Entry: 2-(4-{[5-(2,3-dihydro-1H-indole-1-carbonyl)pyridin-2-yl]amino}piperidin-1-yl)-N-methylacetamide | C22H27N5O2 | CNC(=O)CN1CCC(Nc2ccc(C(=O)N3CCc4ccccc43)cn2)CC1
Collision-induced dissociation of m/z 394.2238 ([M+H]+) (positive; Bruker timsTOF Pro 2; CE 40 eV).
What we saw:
96.081 | 100 / 292.145 | 49 / 101.071 | 30 / 155.118 | 30 / 306.161 | 18 / 84.081 | 15 / 124.076 | 13 / 240.114 | 8 / 394.225 | 7 / 275.151 | 6 / 278.129 | 5 / 173.071 | 4
Ion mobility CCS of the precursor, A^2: 200.1
